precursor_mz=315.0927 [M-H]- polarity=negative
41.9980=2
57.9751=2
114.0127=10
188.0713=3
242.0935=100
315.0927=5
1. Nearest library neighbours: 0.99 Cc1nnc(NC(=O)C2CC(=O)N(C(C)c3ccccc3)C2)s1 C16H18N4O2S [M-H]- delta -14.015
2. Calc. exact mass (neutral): 316.0994
3. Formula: C15H16N4O2S
4. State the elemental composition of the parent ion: C15H15N4O2S-
5. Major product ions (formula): 188.0713 C11H10NO2-; 114.0127 C3H4N3S-
6. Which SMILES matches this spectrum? Cc1nnc(NC(=O)C2CC(=O)N(Cc3ccccc3)C2)s1
7. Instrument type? Orbitrap ID-X
8. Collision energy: NCE 45
